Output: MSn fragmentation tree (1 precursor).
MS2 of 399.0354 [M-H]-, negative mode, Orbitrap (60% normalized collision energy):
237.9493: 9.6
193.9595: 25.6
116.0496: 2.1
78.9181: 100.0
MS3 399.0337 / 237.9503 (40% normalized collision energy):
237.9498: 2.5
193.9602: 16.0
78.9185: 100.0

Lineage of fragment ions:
C19H16BrN2O3-, minus C10H11NO gives C9H5BrNO2-
Best-fit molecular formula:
C19H17BrN2O3
What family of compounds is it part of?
Benzenoids > Benzene and substituted derivatives > Benzoic acids and derivatives
What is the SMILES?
COC(=O)C(Cc1c[nH]c2ccccc12)NC(=O)c1ccc(Br)cc1
